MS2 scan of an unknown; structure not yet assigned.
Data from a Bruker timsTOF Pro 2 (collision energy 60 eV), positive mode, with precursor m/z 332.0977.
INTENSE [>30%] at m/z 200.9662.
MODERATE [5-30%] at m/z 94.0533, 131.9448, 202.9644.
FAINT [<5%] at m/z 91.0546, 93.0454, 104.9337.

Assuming [M+H]+, subtracting the adduct gives 332.0977 - 1.0073 = 331.0904 Da for the neutral.
Elemental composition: C13H22BrN3O2, +2.7 ppm, RDBE 4.
Diagnostic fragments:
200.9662 C6H6BrN2O+, loss of C7H17NO
94.0533 C5H6N2+, loss of C8H17BrNO2
93.0454 C5H5N2+, loss of C8H18BrNO2
Substructure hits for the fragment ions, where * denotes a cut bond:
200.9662 *C(=O)c1nn(C)c(C)c1Br
94.0533 *c1nn(C)c(C)c1*
93.0454 *c1nn(C)c(C)c1*
Pretty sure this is Cc1c(Br)c(C(=O)NC(C)(C)C(C)(C)CO)nn1C - formula checks out as C13H22BrN3O2.
